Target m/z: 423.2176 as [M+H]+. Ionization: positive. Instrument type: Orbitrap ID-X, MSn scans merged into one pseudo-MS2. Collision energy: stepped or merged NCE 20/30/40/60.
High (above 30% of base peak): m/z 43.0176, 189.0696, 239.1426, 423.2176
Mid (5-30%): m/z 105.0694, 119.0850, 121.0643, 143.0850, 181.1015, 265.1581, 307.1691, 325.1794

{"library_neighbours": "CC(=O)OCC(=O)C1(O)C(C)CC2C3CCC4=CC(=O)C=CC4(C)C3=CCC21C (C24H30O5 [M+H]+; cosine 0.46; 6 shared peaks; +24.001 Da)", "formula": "C23H31FO6", "fragments": "325.1794 C21H25O3+, 307.1691 C21H23O2+, 265.1581 C19H21O+, 239.1426 C17H19O+, 143.0850 C11H11+, 121.0643 C8H9O+, 105.0694 C8H9+, 43.0176 C2H3O+", "class": "Steroids and steroid derivatives / Pregnane steroids", "smiles": "C1=C2CCC3C4CCC(O)(C(=O)COC(C)=O)C4(C)CC(O)C3(F)C2(C)CCC1=O", "name": "Fludrocortisone acetate"}
